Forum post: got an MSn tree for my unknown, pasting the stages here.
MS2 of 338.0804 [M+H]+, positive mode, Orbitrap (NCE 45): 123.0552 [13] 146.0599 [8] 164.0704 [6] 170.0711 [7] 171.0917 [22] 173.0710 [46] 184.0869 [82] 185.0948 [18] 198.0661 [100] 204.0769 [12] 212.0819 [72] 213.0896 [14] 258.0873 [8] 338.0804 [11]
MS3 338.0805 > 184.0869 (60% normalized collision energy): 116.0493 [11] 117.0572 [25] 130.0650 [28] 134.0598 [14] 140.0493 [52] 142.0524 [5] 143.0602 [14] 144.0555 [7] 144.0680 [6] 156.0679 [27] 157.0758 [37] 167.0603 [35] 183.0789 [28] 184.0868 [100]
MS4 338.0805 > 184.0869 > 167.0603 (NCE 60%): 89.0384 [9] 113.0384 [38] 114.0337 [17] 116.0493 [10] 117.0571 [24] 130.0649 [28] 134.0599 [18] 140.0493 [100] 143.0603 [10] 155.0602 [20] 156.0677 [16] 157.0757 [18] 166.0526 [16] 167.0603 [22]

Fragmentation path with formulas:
C14H16N3O5S+ -(C3H6O5S)-> C11H10N3+ -(H3N)-> C11H7N2+
Empirical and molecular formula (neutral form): C14H15N3O5S. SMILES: CC(C(=O)Nc1cccc(-n2ccc(C(=O)O)n2)c1)S(C)(=O)=O. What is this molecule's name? 1-[3-(2-methanesulfonylpropanamido)phenyl]-1H-pyrazole-3-carboxylic acid.
